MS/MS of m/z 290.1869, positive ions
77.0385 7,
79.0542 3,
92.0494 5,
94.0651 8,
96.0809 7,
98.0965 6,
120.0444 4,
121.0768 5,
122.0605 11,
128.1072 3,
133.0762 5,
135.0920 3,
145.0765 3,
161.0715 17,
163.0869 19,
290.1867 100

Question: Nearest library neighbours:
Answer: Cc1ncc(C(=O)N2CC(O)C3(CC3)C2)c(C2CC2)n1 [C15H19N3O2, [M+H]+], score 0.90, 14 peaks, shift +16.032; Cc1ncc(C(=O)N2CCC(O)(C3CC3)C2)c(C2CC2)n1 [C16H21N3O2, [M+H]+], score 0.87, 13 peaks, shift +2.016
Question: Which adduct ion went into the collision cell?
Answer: [M+H]+
Question: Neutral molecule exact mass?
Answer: 289.1790
Question: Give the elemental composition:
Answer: C16H23N3O2
Question: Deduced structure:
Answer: COC1CCCN(C(=O)c2cnc(C)nc2C2CC2)CC1
Question: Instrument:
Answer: Bruker timsTOF Pro 2
Question: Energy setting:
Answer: stepped 20/40/60 eV
Question: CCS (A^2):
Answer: 171.7
